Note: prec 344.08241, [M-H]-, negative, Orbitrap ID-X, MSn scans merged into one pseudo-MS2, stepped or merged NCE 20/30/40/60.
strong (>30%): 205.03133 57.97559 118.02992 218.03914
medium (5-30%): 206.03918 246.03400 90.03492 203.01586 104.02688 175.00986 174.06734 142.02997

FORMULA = C15H15N5O3S
SMILES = Cc1cc(NC(=O)CSc2nnc(-c3ccc(O)cc3)n2C)no1
